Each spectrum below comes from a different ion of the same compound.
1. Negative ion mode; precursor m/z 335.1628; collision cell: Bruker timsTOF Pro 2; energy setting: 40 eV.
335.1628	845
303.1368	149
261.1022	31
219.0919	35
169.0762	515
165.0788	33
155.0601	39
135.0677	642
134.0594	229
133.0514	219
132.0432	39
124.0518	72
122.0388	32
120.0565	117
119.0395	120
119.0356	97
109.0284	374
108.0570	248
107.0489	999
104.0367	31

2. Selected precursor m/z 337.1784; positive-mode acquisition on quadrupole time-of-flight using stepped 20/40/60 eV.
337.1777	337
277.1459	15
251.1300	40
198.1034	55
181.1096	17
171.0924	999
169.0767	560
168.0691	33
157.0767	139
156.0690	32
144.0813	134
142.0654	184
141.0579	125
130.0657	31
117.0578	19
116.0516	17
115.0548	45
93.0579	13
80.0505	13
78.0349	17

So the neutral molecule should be 336.1701 from 335.1628 as [M-H]-, 336.1711 from 337.1784 as [M+H]+.
Formula: C18H20N6O
Fragments: from the [M+H]+ precursor, 198.1034 C12H12N3+; 171.0924 C11H11N2+; 169.0767 C11H9N2+; 168.0691 C11H8N2+; 157.0767 C10H9N2+
Name: 5-{[(3S,4S)-3-methoxy-4-(1H-1,2,3-triazol-4-yl)pyrrolidin-1-yl]methyl}-2,2'-bipyridine
Smiles: COC1CN(Cc2ccc(-c3ccccn3)nc2)CC1c1c[nH]nn1
